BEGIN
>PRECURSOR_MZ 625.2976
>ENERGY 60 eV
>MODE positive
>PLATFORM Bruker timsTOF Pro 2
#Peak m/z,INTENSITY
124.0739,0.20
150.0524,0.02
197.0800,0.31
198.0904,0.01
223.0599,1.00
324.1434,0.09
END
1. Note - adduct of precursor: [2M+Na]+
2. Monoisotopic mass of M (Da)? 301.1539
3. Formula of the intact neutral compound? C15H19N5O2
4. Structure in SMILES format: Cc1cc(NC(=O)NCC2CCCO2)n(-c2ccccn2)n1
5. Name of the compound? 3-[3-methyl-1-(pyridin-2-yl)-1H-pyrazol-5-yl]-1-[(oxolan-2-yl)methyl]urea
